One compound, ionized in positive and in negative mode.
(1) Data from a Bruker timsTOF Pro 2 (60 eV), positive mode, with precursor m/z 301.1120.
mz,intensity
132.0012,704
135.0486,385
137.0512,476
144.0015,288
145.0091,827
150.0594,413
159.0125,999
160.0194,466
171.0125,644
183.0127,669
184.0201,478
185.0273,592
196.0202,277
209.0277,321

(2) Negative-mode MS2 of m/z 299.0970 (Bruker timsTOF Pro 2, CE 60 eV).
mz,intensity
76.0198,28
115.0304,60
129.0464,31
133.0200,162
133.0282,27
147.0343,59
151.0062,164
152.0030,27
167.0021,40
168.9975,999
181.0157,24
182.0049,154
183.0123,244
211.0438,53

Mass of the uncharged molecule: 300.1047 from 301.1120 as [M+H]+; 300.1043 from 299.0970 as [M-H]-.
Formula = C14H18ClFN2O2
Fragments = from the [M+H]+ precursor, 185.0273 C8H7ClFN2+; 183.0127 C8H5ClFN2+; 171.0125 C7H5ClFN2+; 159.0125 C6H5ClFN2+; 137.0512 C7H6FN2+
Smiles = CCCC(=O)Nc1ccc(Cl)c(F)c1N1CCOCC1
